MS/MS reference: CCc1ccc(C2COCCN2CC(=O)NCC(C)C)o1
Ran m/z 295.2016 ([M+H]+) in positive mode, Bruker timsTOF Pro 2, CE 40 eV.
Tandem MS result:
72.0454 428 C3H6NO+
84.0451 84 C4H6NO+
86.0972 521 C5H12N+
94.0659 97 C6H8N+
98.0611 999 C5H8NO+
100.1126 94
109.0655 890 C7H9O+
117.0588 104 C8H7N+
121.0654 82 C8H9O+
123.0812 486 C8H11O+
132.0817 182 C9H10N+
138.0921 118 C8H12NO+
148.0766 99 C9H10NO+
150.0922 570 C9H12NO+
157.1345 608 C8H17N2O+
166.0872 480 C9H12NO2+
176.1079 282 C11H14NO+
181.1107 204 C10H15NO2+
185.1291 302 C9H17N2O2+
194.1184 308 C11H16NO2+
